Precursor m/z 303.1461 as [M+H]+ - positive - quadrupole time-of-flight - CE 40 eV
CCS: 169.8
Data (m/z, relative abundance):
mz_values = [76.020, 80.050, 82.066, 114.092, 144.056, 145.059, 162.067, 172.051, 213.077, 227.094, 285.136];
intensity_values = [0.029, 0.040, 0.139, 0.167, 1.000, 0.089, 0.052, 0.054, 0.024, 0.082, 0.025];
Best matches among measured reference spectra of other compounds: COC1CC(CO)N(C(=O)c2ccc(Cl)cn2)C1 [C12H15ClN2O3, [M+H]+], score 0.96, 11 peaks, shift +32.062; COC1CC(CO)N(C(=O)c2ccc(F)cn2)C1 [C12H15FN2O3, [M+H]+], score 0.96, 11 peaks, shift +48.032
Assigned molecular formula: C15H18N4O3
Q: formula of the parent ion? C15H19N4O3+
What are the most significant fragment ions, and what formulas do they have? 227.094 C12H11N4O+, 172.051 C9H6N3O+, 144.056 C8H6N3+, 114.092 C6H12NO+, 82.066 C5H8N+, 80.050 C5H6N+
m/z 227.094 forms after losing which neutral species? C3H8O2
Write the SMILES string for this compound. COC1CC(CO)N(C(=O)c2cc(-n3cccn3)ccn2)C1
